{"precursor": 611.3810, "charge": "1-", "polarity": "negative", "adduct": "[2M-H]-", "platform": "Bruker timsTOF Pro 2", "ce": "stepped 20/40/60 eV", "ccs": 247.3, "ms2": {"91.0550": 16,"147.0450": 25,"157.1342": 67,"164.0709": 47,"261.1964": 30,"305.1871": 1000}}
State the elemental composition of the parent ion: C34H51N4O6-. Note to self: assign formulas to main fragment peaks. 305.1871 C17H25N2O3-; 164.0709 C9H10NO2-; 157.1342 C8H17N2O-. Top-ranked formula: C17H26N2O3. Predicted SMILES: CNC(CC(C)(C)C)C(=O)NC(Cc1ccccc1)C(=O)O.
